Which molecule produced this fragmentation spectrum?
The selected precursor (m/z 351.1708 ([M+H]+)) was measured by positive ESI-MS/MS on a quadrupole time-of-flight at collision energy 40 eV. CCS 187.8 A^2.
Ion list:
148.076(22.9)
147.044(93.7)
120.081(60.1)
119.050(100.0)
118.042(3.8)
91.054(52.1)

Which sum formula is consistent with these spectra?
C21H22N2O3
Which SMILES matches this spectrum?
c12cc(C(=O)N(Cc3ccc(C(=O)NC)cc3)C3CC3)ccc1COC2
What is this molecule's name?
N-cyclopropyl-N-{[4-(methylcarbamoyl)phenyl]methyl}-1,3-dihydro-2-benzofuran-5-carboxamide
